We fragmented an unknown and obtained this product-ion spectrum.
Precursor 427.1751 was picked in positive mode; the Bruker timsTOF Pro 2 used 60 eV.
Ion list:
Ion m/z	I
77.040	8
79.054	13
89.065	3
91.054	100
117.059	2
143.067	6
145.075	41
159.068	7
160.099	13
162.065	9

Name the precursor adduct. [M+Na]+. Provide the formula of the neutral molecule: C23H24N4O3. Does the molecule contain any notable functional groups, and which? ester, amide, benzene ring, pyrazole, pyrimidine. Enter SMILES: C1CC2CC1C(C(=O)OCc1ccccc1)C2NC(=O)c1cnn2ccc(C)nc12.
